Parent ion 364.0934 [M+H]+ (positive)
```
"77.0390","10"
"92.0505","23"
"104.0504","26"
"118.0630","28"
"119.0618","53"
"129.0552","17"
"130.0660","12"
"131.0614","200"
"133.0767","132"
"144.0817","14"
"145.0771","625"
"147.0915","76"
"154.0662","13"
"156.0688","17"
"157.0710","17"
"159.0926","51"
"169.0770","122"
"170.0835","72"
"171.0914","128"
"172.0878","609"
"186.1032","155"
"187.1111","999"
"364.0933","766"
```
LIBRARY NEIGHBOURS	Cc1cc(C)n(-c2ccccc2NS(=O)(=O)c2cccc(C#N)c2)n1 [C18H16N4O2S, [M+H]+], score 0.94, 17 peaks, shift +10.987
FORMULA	C17H15F2N3O2S
PRECURSOR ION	C17H16F2N3O2S+
FRAGMENTS	171.0914 C11H11N2+, 170.0835 C11H10N2+
RDBE	11
SMILES	Cc1cc(C)n(-c2ccccc2NS(=O)(=O)c2c(F)cccc2F)n1
NAME	N-[2-(3,5-dimethyl-1H-pyrazol-1-yl)phenyl]-2,6-difluorobenzene-1-sulfonamide
INSTRUMENT	Bruker timsTOF Pro 2
COLLISION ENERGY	stepped 20/40/60 eV
CCS	172.4
